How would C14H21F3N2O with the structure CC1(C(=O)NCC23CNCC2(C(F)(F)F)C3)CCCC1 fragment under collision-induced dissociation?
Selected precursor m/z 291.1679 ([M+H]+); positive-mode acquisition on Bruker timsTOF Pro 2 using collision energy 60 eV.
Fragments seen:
x 83.086 | height 100 | assignment C6H11+
x 94.066 | height 37 | assignment C6H8N+
x 164.069 | height 21 | assignment C7H9F3N+
x 80.049 | height 13 | assignment C5H6N+
x 97.045 | height 10
x 95.029 | height 9
x 144.063 | height 7
x 104.032 | height 7 | assignment C4H4F2N+
x 77.039 | height 6 | assignment C6H5+
x 115.036 | height 5 | assignment C6H5F2+
x 127.035 | height 5 | assignment C7H5F2+
x 124.037 | height 5 | assignment C4H5F3N+
x 162.054 | height 3 | assignment C7H7F3N+
x 77.020 | height 2 | assignment C3H3F2+
x 124.055 | height 2 | assignment C7H7FN+
Ion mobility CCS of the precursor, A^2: 162.3
